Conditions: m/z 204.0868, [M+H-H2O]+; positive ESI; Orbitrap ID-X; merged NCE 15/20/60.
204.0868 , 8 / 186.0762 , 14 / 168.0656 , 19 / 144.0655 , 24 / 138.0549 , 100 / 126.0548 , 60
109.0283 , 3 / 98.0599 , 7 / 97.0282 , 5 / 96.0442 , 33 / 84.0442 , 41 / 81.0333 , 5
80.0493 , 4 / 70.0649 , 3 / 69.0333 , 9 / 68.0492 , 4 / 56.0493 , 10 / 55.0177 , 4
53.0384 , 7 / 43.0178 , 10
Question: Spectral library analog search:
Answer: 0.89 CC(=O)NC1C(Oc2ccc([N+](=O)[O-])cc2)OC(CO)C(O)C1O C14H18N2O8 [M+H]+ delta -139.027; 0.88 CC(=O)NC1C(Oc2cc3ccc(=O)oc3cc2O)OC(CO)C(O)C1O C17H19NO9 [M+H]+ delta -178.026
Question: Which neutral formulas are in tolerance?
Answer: C8H15NO6 (+0.7 ppm), C9H19NOS2 (-3.2 ppm)
Question: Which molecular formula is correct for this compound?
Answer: C8H15NO6
Question: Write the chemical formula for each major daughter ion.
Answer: 186.0762 C8H12NO4+; 168.0656 C8H10NO3+; 144.0655 C6H10NO3+; 138.0549 C7H8NO2+; 126.0548 C6H8NO2+; 96.0442 C5H6NO+; 84.0442 C4H6NO+; 56.0493 C3H6N+
Question: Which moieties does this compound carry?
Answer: amide; alcohol
Question: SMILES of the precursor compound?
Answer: OC1C(O)C(CO)OC(O)C1NC(C)=O
Question: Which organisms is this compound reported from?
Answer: Homo sapiens, Escherichia coli, Caenorhabditis elegans
